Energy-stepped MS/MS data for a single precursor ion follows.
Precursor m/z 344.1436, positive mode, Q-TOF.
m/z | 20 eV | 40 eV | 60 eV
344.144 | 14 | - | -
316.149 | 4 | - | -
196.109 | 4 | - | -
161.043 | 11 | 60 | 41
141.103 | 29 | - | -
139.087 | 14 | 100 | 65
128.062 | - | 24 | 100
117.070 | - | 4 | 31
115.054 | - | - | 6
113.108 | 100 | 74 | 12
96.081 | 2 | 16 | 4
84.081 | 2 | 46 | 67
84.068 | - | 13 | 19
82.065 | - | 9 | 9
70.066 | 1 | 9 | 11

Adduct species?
[M+H]+
Note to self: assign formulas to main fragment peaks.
161.043 C10H9S+, 141.103 C7H13N2O+, 139.087 C7H11N2O+, 113.108 C6H13N2+, 96.081 C6H10N+, 84.081 C5H10N+, 84.068 C4H8N2+, 70.066 C4H8N+
Give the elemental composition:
C18H21N3O2S
Chemical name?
N-[2-(1-benzothiophen-3-yl)ethyl]-4-cyclopropyl-3-oxopiperazine-1-carboxamide
Please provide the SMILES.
O=C(NCCc1csc2ccccc12)N1CCN(C2CC2)C(=O)C1
